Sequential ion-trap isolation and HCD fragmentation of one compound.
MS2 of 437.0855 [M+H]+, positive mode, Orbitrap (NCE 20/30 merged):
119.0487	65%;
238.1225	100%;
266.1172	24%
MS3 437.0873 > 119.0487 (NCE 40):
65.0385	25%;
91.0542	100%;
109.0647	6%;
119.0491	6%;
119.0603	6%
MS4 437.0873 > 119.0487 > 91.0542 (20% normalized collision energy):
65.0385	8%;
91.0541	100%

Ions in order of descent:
C23H22BrN2O2+ -(C15H15BrN2O)-> C8H7O+ -(CO)-> C7H7+
1. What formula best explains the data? C23H21BrN2O2
2. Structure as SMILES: Cc1ccc(C(=O)NC(Cc2ccccc2)C(=O)Nc2ccc(Br)cc2)cc1
